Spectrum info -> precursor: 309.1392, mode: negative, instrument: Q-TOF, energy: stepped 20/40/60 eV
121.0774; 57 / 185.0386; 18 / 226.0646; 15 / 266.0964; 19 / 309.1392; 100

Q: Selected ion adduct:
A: [M-H]-
Q: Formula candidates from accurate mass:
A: C14H22N4O2S (+0.4 ppm), C14H19FN4O3 (+7.6 ppm), C10H18N10S (+9.1 ppm), C14H27FO2S2 (+9.1 ppm); 28 CHNOPSFCl formulas within 10 ppm
Q: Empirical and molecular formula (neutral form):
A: C14H22N4O2S
Q: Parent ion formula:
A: C14H21N4O2S-
Q: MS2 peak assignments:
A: 266.0964 C12H16N3O2S-, 226.0646 C9H12N3O2S-, 185.0386 C7H9N2O2S-, 121.0774 C7H9N2-
Q: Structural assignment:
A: NC1CC(NS(=O)(=O)c2cnn(CC3CC3)c2)C12CCC2
Q: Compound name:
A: N-{3-aminospiro[3.3]heptan-1-yl}-1-(cyclopropylmethyl)-1H-pyrazole-4-sulfonamide
